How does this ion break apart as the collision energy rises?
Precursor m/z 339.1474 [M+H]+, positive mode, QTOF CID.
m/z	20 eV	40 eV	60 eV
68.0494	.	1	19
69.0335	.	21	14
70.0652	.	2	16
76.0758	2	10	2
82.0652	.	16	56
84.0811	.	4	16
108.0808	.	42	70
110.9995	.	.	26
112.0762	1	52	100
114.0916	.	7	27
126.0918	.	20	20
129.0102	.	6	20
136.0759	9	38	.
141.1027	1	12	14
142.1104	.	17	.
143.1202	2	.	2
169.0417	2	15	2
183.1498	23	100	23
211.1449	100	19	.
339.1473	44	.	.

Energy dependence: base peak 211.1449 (C11H19N2O2+) at low CE -> 112.0762 (C6H10NO+) at high CE.
1. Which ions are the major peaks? 211.1449 C11H19N2O2+; 183.1498 C10H19N2O+; 169.0417 C9H10ClO+; 142.1104 C7H14N2O+; 141.1027 C7H13N2O+; 136.0759 C8H10NO+; 129.0102 C6H6ClO+; 126.0918 C7H12NO+
2. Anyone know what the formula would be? C17H23ClN2O3
3. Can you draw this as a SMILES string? C1C2OCCN(C)C2CN1C(=O)C(C)(C)Oc1ccc(Cl)cc1
